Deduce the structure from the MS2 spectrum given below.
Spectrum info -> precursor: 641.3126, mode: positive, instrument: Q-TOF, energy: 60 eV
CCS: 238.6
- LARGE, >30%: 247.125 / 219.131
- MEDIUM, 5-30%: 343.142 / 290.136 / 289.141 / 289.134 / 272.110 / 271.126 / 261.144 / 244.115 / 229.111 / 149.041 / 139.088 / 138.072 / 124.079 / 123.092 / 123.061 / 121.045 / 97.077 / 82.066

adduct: [2M+H]+
formula: C17H21FN2O3
smiles: O(C)C(C)(C(=O)N1C2CCC1CC(=O)NC2)c1ccccc1F
